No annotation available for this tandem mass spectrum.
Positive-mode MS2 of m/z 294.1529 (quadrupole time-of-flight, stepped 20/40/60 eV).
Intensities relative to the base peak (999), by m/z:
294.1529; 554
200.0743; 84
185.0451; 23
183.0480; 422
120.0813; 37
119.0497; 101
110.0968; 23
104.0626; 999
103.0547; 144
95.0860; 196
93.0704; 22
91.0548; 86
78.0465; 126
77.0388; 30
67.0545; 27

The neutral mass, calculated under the [M+H]+ assumption, is 294.1529 - 1.0073 = 293.1456 Da.
Note: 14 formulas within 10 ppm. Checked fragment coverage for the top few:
C14H17F2N5 +1.4 ppm, 99%
C16H23NO2S +2.3 ppm, 99%
C9H20FN7OS +7.6 ppm, 88%
C16H20FNO3 +9.9 ppm, 81%
NOTE: C16H23NO2S and C14H17F2N5 tie on coverage -> reporting C16H23NO2S (+2.3 ppm, RDBE 6)
Fragments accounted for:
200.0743 C9H14NO2S+, loss of C7H10
183.0480 C9H11O2S+, loss of C7H13N
120.0813 C8H10N+, loss of C8H14O2S
104.0626 C8H8+, loss of C8H16NO2S
103.0547 C8H7+, loss of C8H17NO2S
95.0860 C7H11+, loss of C9H13NO2S
91.0548 C7H7+, loss of C9H17NO2S; benzyl/tropylium
78.0465 C6H6+, loss of C10H18NO2S
Taken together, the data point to CS(=O)(=O)Cc1ccc(CNC2CC3CCC2C3)cc1 (C16H23NO2S).
